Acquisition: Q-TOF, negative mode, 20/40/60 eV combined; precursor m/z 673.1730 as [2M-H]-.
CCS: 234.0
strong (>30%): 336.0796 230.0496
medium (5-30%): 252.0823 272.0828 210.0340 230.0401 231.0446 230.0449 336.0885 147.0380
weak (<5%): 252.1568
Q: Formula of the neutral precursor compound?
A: C12H17F2N3O4S
Q: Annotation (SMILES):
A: CC(C)n1cnc(S(=O)(=O)N2CCC(F)(F)C(C(=O)O)C2)c1
